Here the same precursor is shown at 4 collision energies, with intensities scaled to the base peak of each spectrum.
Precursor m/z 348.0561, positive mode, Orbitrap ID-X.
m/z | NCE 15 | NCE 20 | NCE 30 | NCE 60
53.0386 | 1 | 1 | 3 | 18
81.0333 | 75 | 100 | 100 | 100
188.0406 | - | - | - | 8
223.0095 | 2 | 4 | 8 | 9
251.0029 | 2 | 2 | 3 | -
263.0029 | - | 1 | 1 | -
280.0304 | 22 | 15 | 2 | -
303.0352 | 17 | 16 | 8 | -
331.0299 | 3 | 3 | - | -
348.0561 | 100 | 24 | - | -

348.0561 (C16H15ClN3O2S+) dominates at low energy and 81.0333 (C5H5O+) at high energy.
What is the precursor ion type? [M+H]+. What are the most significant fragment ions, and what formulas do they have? 280.0304 C12H11ClN3OS+, 81.0333 C5H5O+, 53.0386 C4H5+. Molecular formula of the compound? C16H14ClN3O2S. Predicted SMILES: O=C(Cc1csc(Nc2cccc(Cl)c2)n1)NCc1ccco1.
